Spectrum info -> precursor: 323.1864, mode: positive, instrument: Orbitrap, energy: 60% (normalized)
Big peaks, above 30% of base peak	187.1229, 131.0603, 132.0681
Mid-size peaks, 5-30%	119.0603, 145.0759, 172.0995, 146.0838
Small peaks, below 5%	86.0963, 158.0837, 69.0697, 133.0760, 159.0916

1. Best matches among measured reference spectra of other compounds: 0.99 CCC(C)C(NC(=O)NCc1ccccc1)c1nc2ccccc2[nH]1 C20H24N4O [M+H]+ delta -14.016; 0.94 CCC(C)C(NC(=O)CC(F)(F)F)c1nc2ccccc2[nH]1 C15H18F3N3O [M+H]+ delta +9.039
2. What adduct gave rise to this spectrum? [M+H]+
3. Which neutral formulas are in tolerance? C19H22N4O (-0.7 ppm), C11H26N6O3S (+1.3 ppm), C16H28F2O2S (+4.1 ppm); 13 CHNOPSFCl formulas within 5 ppm
4. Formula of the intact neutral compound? C19H22N4O
5. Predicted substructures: urea, benzene ring, imidazole
6. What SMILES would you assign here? C(C)(CC)C(NC(=O)Nc1ccccc1)c1nc2ccccc2[nH]1
